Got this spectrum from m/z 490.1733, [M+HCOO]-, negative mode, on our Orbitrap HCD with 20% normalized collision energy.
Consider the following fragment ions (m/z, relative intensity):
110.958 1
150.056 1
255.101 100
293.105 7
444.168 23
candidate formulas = C24H23N5O4 (+0.2 ppm), C15H29ClFN5O7 (+2.6 ppm), C25H24FN5S (+3.3 ppm), C19H31F4NO2S2 (+4.2 ppm); 88 CHNOPSFCl formulas within 5 ppm
formula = C24H23N5O4
smiles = COc1ccc(-c2nnc(COc3ccc(NC(=O)c4n[nH]c5c4CCCC5)cc3)o2)cc1
